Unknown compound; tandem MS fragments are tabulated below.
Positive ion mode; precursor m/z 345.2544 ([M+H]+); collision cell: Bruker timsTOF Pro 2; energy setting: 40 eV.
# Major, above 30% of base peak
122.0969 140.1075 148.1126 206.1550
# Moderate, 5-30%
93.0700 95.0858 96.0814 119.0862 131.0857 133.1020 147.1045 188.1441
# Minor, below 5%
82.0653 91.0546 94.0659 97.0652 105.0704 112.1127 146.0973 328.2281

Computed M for [M+H]+: 345.2544 - 1.0073 = 344.2471
Against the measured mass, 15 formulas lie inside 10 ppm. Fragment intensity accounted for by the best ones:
C18H33FN2O3 -1.2 ppm, 51%
C21H32N2O2 +2.2 ppm, 100%
C16H33ClN6 +4.7 ppm, 52%
C14H29FN8O +6.6 ppm, 96%
C18H36N2O2S -7.6 ppm, 51%
The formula C21H32N2O2 best accounts for the observed fragments, at +2.2 ppm and RDBE 7.
Main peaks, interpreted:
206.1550 C13H20NO+, loss of C8H13NO
148.1126 C10H14N+, loss of C11H19NO2
140.1075 C8H14NO+, loss of C13H19NO
122.0969 C8H12N+, loss of C13H21NO2
95.0858 C7H11+, loss of C14H22N2O2
Possible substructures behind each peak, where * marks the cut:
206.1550 *N1CC(c2cc(C)ccc2C)OCC1C
140.1075 *C(=O)CCC1CCNCC1
So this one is 1-[2-(2,5-dimethylphenyl)-5-methylmorpholin-4-yl]-3-(piperidin-4-yl)propan-1-one, C21H32N2O2, with SMILES Cc1ccc(C)c(C2CN(C(=O)CCC3CCNCC3)C(C)CO2)c1.
